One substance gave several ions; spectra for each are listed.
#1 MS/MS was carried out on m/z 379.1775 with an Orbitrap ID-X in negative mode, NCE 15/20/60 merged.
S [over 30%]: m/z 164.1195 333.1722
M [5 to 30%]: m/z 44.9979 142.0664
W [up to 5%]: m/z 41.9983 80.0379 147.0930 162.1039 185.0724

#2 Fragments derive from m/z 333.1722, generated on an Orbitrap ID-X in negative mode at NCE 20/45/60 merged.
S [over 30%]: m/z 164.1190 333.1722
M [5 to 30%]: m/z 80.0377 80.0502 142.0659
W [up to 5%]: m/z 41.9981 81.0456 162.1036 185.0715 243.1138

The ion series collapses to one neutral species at 334.1793 from 379.1775 as [M+HCOO]-; 334.1795 from 333.1722 as [M-H]-.
So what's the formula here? C20H22N4O
Major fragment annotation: from the [M-H]- precursor, 185.0715 C11H9N2O-, 164.1190 C9H14N3-, 142.0659 C10H8N-, 80.0502 C5H6N-, 80.0377 C4H4N2-
What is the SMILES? O=C(c1ccc(-c2ccccc2)[nH]1)N1CCC(Cc2ncc[nH]2)CC1
